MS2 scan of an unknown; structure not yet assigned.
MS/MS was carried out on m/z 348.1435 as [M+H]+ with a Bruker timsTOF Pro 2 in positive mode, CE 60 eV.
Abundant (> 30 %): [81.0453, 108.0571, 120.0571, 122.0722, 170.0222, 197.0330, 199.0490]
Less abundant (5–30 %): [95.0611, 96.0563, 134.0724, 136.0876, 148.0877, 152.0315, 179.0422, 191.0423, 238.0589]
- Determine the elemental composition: C17H16F3N5
- What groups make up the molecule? aniline nitrogen; nitrile; benzene ring; trifluoromethyl
- Candidate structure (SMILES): N#Cc1ccc(N2CCCN(c3cccnn3)CC2)cc1C(F)(F)F
- Identify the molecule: 4-[4-(pyridazin-3-yl)-1,4-diazepan-1-yl]-2-(trifluoromethyl)benzonitrile
